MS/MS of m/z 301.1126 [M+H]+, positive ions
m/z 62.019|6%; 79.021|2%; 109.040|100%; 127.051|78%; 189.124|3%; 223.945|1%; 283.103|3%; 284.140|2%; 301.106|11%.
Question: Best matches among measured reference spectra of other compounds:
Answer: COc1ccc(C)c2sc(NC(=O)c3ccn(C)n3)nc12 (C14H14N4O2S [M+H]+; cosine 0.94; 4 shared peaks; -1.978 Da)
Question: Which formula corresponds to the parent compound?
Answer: C15H16N4OS
Question: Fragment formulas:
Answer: 109.040 C5H5N2O+
Question: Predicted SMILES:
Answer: CC1CCc2c(sc(NC(=O)c3ccn(C)n3)c2C#N)C1
Question: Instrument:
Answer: Orbitrap ID-X
Question: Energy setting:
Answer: 30% (normalized)
